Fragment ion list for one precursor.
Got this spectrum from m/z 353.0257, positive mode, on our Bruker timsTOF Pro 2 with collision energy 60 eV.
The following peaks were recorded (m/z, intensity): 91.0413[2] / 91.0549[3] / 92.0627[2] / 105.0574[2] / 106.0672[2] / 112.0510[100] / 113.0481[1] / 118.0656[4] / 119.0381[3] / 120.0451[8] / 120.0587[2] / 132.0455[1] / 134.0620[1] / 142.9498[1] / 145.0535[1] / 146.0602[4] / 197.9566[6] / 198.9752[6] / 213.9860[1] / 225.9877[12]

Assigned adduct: [M+H]+. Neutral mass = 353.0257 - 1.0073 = 352.0184 Da.
The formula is C13H13BrN4O3 (+3.8 ppm, RDBE 9).
Formulas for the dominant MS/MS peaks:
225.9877 C9H9BrNO+, loss of C4H5N3O2
198.9752 C8H8BrO+, loss of C5H6N4O2
197.9566 C7H5BrNO+, loss of C6H9N3O2
146.0602 C9H8NO+, loss of C4H6BrN3O2
118.0656 C8H8N+, loss of C5H6BrN3O3
112.0510 C4H6N3O+, loss of C9H8BrNO2
91.0549 C7H7+, loss of C6H7BrN4O3
For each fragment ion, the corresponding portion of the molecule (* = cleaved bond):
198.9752 *CCOc1c(*)cccc1Br
112.0510 *Cn1ncn(C)c1=O
Formula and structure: C13H13BrN4O3; Cn1cnn(CC(=O)N2CCOc3c(Br)cccc32)c1=O
